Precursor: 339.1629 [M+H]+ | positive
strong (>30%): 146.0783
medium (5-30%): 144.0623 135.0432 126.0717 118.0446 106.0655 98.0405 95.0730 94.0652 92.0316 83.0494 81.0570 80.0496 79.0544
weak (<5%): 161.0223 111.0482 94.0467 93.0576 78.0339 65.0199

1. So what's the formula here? C16H20F2N4O2
2. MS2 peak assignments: 146.0783 C7H10F2N+; 92.0316 C3H4F2N+; 80.0496 C5H6N+
3. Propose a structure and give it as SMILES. FC(F)CN1CCC(Cc2nc(-c3cccnc3OC)no2)CC1
4. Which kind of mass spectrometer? Bruker timsTOF Pro 2
5. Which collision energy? 60 eV
6. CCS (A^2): 168.7
